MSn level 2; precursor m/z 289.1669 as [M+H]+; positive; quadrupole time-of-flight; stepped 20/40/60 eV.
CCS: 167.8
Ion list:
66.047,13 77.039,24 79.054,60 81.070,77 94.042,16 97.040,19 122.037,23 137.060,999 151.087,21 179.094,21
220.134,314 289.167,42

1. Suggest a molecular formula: C15H20N4O2
2. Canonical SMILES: CCc1oc(C(=O)N2CCC(n3ccnn3)CC2)cc1C
